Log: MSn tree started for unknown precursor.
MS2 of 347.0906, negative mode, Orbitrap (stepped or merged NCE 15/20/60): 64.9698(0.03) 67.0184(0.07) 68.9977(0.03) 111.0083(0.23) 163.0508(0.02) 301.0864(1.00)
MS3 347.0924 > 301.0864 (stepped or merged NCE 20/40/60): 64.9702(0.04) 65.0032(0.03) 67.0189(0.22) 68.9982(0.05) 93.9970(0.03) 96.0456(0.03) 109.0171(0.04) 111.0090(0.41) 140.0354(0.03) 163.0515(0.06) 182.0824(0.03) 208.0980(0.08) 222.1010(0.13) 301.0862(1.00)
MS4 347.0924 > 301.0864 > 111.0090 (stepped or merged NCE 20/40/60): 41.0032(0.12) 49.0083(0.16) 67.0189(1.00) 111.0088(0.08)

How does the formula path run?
C13H19N2O7S- -(CH2O2)-> C12H17N2O5S-
Name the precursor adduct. [M+HCOO]-. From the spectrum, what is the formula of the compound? C12H18N2O5S. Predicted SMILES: N1(C(=O)c2coc(S(=O)(=O)NC)c2)CCOCC1CC.
